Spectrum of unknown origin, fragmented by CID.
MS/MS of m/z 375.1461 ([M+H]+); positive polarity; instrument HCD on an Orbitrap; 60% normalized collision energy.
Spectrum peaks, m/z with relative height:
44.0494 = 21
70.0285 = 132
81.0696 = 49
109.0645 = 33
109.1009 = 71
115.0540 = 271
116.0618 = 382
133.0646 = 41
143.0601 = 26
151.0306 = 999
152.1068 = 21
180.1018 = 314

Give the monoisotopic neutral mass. 374.1397
Formula, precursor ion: C20H24ClN2O3+
Note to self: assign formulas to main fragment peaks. 180.1018 C10H14NO2+; 151.0306 C9H8Cl+; 116.0618 C9H8+; 115.0540 C9H7+; 70.0285 C3H4NO+
m/z 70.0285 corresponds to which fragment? C3H4NO+
The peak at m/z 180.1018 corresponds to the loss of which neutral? C10H10ClNO
What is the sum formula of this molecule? C20H23ClN2O3
What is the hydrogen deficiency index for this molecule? 10
functional_groups: amide; imide; benzene ring; aryl chloride
Molecular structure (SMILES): CC(C(=O)NC1CCc2cc(Cl)ccc21)N1C(=O)C2CCCCC2C1=O
Known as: N-(5-chloro-2,3-dihydro-1H-inden-1-yl)-2-(1,3-dioxo-octahydro-1H-isoindol-2-yl)propanamide
